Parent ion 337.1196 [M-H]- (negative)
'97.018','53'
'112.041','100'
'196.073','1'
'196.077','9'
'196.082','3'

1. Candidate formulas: C19H18N2O4 (+0.6 ppm), C12H15F5N6 (-2.8 ppm), C11H23Cl2F3N4 (+5.0 ppm), C9H20Cl2N10 (+5.7 ppm), C22H20ClF (+9.2 ppm); 73 CHNOPSFCl formulas within 10 ppm
2. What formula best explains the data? C19H18N2O4
3. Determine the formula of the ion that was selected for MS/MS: C19H17N2O4-
4. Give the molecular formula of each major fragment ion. 196.077 C13H10NO-; 112.041 C5H6NO2-; 97.018 C4H3NO2-
5. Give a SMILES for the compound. COCc1cc(C(=O)NCc2ccc(-c3ccc(O)cc3)cc2)no1
6. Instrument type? Bruker timsTOF Pro 2
7. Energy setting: 40 eV
8. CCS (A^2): 200.0
